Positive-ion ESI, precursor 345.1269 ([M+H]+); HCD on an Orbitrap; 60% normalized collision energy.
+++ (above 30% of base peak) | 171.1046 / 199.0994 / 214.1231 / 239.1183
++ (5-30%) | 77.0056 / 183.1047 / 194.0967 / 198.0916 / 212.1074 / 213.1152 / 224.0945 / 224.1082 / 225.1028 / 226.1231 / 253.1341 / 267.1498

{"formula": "C18H20N2O3S", "rdbe": "10", "groups": "amide; methoxy; benzene ring; pyridine", "smiles": "COc1ccc2nc(C3CC3)cc(C(=O)N3CC[S+]([O-])CC3)c2c1", "name": "4-(2-cyclopropyl-6-methoxyquinoline-4-carbonyl)-1lambda4-thiomorpholin-1-one"}
